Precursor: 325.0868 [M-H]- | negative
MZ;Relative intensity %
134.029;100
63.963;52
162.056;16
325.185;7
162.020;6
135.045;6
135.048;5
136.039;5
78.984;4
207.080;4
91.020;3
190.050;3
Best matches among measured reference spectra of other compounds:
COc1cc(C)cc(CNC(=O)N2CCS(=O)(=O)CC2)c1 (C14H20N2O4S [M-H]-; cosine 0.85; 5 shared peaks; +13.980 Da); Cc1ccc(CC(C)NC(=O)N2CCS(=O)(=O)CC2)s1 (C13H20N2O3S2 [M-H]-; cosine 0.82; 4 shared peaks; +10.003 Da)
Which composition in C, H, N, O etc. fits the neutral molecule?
C14H18N2O5S
Peak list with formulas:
162.056 C9H8NO2-, 162.020 C8H4NO3-, 135.045 C8H7O2-, 134.029 C4H8NO2S-, 63.963 O2S-
What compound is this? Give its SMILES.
C1CS(=O)(=O)CCN1C(=O)NCc1ccc2c(c1)OCCO2
MS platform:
Bruker timsTOF Pro 2
CE:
40 eV
Collision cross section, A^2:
178.5
